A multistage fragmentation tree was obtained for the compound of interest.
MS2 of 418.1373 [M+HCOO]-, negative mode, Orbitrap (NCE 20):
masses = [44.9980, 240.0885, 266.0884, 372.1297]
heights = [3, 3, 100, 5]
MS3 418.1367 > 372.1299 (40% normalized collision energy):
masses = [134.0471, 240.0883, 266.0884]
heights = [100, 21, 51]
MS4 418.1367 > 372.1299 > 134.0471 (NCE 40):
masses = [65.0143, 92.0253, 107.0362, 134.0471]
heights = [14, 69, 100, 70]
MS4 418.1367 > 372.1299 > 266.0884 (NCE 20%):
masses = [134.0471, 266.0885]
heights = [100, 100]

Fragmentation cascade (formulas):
C18H20N5O7- -(CH2O2)-> C17H18N5O5- -(C12H14O5)-> C5H4N5-
C18H20N5O7- -(CH2O2)-> C17H18N5O5- -(C7H6O)-> C10H12N5O4-
Composition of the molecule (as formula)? C17H19N5O5
Identify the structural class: Nucleosides, nucleotides, and analogues / Purine nucleosides
NP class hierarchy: Carbohydrates > Nucleosides
Structure, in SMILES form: C1(O)C(CO)OC(n2cnc3c(NCc4ccc(O)cc4)ncnc32)C1O
What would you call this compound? N6-(4-Hydroxybenzyl)-adenosine
Biological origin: Solanum lycopersicum, Gastrodia elata
